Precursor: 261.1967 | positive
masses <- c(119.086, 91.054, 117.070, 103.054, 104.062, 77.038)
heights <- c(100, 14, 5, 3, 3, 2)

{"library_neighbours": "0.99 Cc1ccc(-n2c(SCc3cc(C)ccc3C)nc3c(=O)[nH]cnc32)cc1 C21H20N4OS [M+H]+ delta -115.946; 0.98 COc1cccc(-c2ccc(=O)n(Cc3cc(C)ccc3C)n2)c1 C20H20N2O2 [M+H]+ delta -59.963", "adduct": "[M+H]+", "neutral_mass": "260.1889", "formula": "C16H24N2O", "smiles": "Cc1cccc(C)c1CNC1CCCC(C(N)=O)C1", "instrument": "Bruker timsTOF Pro 2", "collision_energy": "40 eV", "ccs": "162.4"}
